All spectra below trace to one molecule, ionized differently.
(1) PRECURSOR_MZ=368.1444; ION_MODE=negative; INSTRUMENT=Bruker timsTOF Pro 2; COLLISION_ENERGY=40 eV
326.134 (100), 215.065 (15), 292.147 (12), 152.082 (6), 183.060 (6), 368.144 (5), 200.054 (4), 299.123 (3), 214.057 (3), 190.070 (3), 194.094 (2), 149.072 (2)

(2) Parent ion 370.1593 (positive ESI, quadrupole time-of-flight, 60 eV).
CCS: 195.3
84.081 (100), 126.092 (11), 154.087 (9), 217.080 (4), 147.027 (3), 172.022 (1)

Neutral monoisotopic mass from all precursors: 369.1517 from 368.1444 as [M-H]-; 369.1520 from 370.1593 as [M+H]+.
1. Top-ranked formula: C20H23N3O2S
2. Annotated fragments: from the [M-H]- precursor, 326.134 C18H20N3OS-, 299.123 C17H19N2OS-, 215.065 C12H11N2S-, 200.054 C12H10NS-, 183.060 C8H11N2OS-
3. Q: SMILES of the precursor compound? C1CCN(C(C)=O)C(C(=O)Nc2nc(-c3ccc4c(c3)CCC4)cs2)C1
